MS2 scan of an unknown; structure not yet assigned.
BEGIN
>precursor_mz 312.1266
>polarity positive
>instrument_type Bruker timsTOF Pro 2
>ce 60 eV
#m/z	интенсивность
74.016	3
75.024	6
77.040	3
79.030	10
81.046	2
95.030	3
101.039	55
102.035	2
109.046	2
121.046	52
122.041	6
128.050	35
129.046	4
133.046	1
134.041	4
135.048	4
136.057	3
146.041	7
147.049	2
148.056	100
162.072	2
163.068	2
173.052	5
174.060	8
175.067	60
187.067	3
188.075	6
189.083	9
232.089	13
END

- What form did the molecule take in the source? [M+H]+
- Top-ranked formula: C16H14FN5O
- Annotated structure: Cc1nccn1-c1ccc(F)cc1CNC(=O)c1cnccn1
